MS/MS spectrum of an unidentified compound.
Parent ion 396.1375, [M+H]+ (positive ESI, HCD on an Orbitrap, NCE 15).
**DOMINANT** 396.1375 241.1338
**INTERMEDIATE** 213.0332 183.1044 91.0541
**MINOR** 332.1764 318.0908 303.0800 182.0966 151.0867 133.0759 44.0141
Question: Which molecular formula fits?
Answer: C21H21N3O3S
Question: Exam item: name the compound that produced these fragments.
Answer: N-BENZYL-1-OXO-N-PHENYL-1H,2H,3H,4H,5H-PYRROLO[1,2-A][1,4]DIAZEPINE-8-SULFONAMIDE
Question: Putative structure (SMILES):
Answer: O=C1NCCCn2cc(S(=O)(=O)N(Cc3ccccc3)c3ccccc3)cc21
